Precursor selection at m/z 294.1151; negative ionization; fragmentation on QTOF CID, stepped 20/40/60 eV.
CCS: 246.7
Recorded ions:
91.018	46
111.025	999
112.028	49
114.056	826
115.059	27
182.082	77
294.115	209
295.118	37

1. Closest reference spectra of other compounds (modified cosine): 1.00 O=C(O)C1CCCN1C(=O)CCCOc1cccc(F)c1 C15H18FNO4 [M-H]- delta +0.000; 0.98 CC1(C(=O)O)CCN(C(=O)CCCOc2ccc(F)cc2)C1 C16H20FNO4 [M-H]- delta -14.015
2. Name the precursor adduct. [M-H]-
3. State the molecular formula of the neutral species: C15H18FNO4
4. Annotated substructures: carboxylic acid, amide, benzene ring, pyrrolidine, aryl fluoride
5. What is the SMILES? O=C(O)C1CCCN1C(=O)CCCOc1ccccc1F
